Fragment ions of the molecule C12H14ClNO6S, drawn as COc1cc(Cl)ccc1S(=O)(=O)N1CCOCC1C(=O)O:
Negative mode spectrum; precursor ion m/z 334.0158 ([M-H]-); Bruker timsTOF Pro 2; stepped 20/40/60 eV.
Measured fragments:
Peak m/z:
111.001 125.988 140.004 141.011 141.983 157.007 189.950 190.958 194.039 204.973 205.943 213.974 220.969 246.000 257.999 334.015
RelativeIntensity:
0.03 0.14 0.03 0.13 0.35 0.12 0.18 0.06 0.03 1.00 0.03 0.20 0.11 0.14 0.73 0.47
label:
[C6H4Cl-] - [C2H6NO4S-] [C7H6ClO-] - - - [C6H4ClO3S-] - [C7H6ClO3S-] - [C8H5ClNO2S-] - [C9H9ClNO3S-] [C10H9ClNO3S-] [C12H13ClNO6S-]
CCS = 166.8
